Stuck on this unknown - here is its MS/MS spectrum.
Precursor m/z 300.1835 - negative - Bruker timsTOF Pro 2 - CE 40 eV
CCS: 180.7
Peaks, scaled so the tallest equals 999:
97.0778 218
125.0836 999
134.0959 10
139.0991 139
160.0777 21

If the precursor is [M-H]-, then M = 300.1835 + 1.0073 = 301.1908 Da.
Q: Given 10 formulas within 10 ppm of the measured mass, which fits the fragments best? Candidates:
C16H23N5O +1.7 ppm, 100%
C13H24FN5O2 -2.1 ppm, 100%
C14H28N3O2P -3.8 ppm, 99%
C15H28ClN3O -4.4 ppm, 99%
C13H27N5OS -9.5 ppm, 99%
Rather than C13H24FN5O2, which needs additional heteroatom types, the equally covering C16H23N5O is selected (+1.7 ppm, RDBE 8).
Consistent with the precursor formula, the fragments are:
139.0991 C6H11N4-, loss of C10H11NO
125.0836 C5H9N4-, loss of C11H13NO
Structural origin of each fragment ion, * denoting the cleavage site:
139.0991 *Cn1nnnc1C(C)(C)C
125.0836 *n1nnnc1C(C)(C)C
In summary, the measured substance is Cc1cc(C)c(NC(=O)Cn2nnnc2C(C)(C)C)c(C)c1, of composition C16H23N5O.
